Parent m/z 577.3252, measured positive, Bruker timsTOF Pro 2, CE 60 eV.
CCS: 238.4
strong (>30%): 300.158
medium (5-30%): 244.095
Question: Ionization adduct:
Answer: [2M+Na]+
Question: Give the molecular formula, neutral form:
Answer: C16H23NO3
Question: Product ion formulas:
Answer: 300.158 C16H23NNaO3+; 244.095 C12H15NNaO3+
Question: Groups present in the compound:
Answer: amide, alcohol, benzene ring, pyrrolidine
Question: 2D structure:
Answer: CC(C)(C)OC(C(=O)N1CCC(O)C1)c1ccccc1
